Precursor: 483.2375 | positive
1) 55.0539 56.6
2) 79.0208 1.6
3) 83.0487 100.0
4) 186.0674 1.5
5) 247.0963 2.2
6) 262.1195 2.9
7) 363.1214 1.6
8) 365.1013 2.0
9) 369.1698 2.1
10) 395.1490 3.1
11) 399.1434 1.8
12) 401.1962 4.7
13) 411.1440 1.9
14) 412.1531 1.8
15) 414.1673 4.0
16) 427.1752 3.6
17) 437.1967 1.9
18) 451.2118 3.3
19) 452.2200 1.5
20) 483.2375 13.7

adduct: [M+H-H2O]+
formula: C28H36O8
fragments: 401.1962 C23H29O6+, 83.0487 C5H7O+, 55.0539 C4H7+
groups: ester, alcohol, methoxy, benzene ring
smiles: CC=C(C)C(=O)Oc1c(OC)c(OC)cc2c1-c1c(cc(OC)c(OC)c1OC)CC(C)(O)C(C)C2
reported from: Schisandra chinensis
instrument: Orbitrap ID-X, MSn scans merged into one pseudo-MS2
collision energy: NCE 20/30/40/60 merged
